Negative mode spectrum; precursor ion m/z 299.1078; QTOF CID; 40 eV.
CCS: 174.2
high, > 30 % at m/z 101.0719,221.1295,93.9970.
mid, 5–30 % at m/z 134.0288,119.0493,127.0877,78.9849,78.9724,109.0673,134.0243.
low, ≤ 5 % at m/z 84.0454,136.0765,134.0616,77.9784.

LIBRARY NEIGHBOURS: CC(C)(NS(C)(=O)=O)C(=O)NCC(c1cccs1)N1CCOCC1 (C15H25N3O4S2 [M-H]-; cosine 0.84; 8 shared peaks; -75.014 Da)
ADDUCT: [M-H]-
NEUTRAL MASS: 300.1144
CANDIDATE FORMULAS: C13H20N2O4S (+2.3 ppm), C11H25O5PS (-3.2 ppm), C11H22FO6P (+4.2 ppm), C10H19ClF2N4O2 (-4.6 ppm); 43 CHNOPSFCl formulas within 10 ppm
FORMULA: C13H20N2O4S
FRAGMENTS: 221.1295 C12H17N2O2-, 134.0288 C4H8NO2S-, 119.0493 C8H7O-, 101.0719 C4H9N2O-, 93.9970 CH4NO2S-
RDBE: 5
GROUPS: amide; sulfonamide; furan
SMILES: O=C(NC1CCCc2occc21)C(C)(C)NS(C)(=O)=O
